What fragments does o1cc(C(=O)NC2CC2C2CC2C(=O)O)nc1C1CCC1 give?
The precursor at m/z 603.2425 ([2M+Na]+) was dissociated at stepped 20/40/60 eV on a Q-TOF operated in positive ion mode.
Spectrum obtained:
strong (>30%): 313.116 [C15H18N2NaO4+] 181.102
weak (<5%): 273.124 [C15H17N2O3+] 150.056 [C8H8NO2+] 131.082
Collision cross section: 248.1
